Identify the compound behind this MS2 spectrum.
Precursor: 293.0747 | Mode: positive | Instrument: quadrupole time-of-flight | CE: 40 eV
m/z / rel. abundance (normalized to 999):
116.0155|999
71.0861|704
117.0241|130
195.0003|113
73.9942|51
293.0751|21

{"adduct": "[M+H]+", "formula": "C9H16N4O3S2", "groups": "amide; aniline nitrogen; sulfonamide", "smiles": "c1(NC(=O)C(C)(C)CC)nnc(NS(C)(=O)=O)s1"}
